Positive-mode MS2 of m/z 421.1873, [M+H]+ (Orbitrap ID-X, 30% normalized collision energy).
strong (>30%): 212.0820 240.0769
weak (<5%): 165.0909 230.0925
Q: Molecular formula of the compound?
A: C23H24N4O4
Q: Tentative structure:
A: COc1ccc(CCNC(=O)Cn2c(-c3nnc(C)o3)cc3ccccc32)cc1OC
